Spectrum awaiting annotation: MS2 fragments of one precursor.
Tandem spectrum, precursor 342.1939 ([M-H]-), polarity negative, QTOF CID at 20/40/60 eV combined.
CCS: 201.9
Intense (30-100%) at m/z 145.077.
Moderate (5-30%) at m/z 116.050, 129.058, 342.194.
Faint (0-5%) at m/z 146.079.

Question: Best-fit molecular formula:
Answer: C18H25N5O2
Question: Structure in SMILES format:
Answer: CNC(=O)CN1CCC(NC(=O)NCc2cc3ccccc3[nH]2)CC1
